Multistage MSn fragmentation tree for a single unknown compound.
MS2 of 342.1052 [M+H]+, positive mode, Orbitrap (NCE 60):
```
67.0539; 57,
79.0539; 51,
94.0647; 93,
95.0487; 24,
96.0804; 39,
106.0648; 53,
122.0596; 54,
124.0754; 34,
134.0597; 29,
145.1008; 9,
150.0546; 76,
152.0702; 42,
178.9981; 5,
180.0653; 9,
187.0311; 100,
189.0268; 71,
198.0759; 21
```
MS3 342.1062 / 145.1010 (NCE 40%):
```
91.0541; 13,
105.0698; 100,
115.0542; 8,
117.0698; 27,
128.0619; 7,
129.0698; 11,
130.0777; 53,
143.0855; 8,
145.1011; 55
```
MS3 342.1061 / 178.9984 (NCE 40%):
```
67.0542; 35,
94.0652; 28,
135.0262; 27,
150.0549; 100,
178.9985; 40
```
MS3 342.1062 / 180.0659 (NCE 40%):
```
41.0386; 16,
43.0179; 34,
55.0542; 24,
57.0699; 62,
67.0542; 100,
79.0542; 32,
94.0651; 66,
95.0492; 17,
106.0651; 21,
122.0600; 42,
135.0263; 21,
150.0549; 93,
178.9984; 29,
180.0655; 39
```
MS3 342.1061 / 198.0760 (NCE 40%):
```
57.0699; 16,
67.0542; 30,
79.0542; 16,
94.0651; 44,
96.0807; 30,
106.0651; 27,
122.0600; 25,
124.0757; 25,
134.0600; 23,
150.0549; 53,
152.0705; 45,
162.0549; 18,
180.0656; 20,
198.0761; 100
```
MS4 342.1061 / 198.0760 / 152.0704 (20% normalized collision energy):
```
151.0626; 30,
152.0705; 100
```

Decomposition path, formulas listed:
C15H15F3N3O3+, minus C6H5F3N2 gives C9H10NO3+
Composition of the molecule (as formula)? C15H14F3N3O3
Structure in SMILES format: O=C(Nc1ccc(C(F)(F)F)nc1)c1coc(C2CCOCC2)n1
